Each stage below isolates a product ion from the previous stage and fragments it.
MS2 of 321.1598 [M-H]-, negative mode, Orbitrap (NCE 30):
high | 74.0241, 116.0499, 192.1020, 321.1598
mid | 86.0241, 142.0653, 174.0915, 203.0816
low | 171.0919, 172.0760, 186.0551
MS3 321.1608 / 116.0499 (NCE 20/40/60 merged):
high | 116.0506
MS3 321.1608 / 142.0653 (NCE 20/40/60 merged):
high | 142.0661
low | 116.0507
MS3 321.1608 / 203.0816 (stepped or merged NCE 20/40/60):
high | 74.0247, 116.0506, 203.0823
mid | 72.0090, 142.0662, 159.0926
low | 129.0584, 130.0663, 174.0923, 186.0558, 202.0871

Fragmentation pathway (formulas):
C20H21N2O2-, minus C12H15NO2 gives C8H6N-
C20H21N2O2-, minus C10H13NO2 gives C10H8N-
C20H21N2O2-, minus C9H10 gives C11H11N2O2-
Q: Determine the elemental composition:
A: C20H22N2O2
Q: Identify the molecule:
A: N-(2-phenylpropyl)tryptophan
Q: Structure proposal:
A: C(c1c[nH]c2ccccc12)C(NCC(C)c1ccccc1)C(=O)O
